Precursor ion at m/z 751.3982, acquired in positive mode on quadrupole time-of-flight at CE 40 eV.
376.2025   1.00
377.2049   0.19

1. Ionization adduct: [2M+H]+
2. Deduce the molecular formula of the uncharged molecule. C23H25N3O2
3. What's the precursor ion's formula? C46H51N6O4+
